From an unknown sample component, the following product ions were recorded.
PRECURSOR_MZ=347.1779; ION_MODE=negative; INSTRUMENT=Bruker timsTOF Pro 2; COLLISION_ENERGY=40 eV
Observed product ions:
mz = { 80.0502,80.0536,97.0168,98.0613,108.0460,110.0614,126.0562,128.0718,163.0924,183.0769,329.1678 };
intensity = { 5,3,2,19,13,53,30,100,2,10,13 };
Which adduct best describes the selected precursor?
[M-H]-
What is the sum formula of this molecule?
C19H25FN2O3
Anyone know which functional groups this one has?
amide; benzene ring; aryl fluoride
Assigned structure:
NC(=O)C1(CNC(=O)C2(c3ccc(F)cc3)CCCC2)CCOCC1
